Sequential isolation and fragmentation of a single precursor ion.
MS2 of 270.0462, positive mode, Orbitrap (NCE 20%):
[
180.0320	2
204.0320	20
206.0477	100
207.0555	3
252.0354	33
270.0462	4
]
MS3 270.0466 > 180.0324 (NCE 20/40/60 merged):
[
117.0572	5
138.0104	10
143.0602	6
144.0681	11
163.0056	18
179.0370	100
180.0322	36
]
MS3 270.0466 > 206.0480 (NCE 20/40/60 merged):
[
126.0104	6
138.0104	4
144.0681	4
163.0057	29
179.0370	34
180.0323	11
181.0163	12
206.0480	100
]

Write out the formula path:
C11H13ClN3OS+ -(C3H6OS)-> C8H7ClN3+
C11H13ClN3OS+ -(CH4OS)-> C10H9ClN3+
Question: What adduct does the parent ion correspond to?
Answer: [M+H]+
Question: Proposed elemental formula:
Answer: C11H12ClN3OS
Question: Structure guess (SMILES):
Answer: C[S+]([O-])CCNc1ccc2cc(Cl)cnc2n1
